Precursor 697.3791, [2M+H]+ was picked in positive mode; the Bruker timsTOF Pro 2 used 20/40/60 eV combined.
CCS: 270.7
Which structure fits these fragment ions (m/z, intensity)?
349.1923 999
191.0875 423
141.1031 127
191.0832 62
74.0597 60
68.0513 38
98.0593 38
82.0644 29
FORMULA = C19H25FN2O3
GROUPS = amide; alcohol; benzene ring; pyrrolidine; aryl fluoride; prenyl
SMILES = CNC(=O)CC1CN(C(=O)c2ccc(F)c(CC=C(C)C)c2)CC1O
